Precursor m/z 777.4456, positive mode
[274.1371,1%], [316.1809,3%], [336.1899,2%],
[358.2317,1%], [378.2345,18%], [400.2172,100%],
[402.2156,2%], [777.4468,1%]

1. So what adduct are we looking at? [2M+Na]+
2. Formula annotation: C21H29F2N3O
3. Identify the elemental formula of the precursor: C42H58F4N6NaO2+
4. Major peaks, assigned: 400.2172 C21H29F2N3NaO+
5. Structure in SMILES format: CC(C)Cn1cc(C(F)F)c(C(=O)Nc2c(C(C)C)cccc2C(C)C)n1
6. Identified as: N-[2,6-bis(propan-2-yl)phenyl]-4-(difluoromethyl)-1-(2-methylpropyl)-1H-pyrazole-3-carboxamide
7. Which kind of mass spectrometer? Bruker timsTOF Pro 2
8. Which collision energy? stepped 20/40/60 eV
9. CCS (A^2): 285.0
